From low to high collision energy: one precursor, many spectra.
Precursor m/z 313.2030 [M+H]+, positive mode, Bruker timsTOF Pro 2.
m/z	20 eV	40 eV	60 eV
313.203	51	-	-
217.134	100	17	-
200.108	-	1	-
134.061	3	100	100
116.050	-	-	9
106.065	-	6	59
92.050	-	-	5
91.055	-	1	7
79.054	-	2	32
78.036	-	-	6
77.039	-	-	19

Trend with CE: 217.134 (C13H17N2O+) dominant early, 134.061 (C8H8NO+) dominant late.
fragments: 217.134 C13H17N2O+; 134.061 C8H8NO+; 106.065 C7H8N+; 79.054 C6H7+; 77.039 C6H5+
formula: C18H24N4O
smiles: Cc1cc(C)n(CC2CCCN2Cc2cccc(C(N)=O)c2)n1
name: 3-({2-[(3,5-dimethyl-1H-pyrazol-1-yl)methyl]pyrrolidin-1-yl}methyl)benzamide
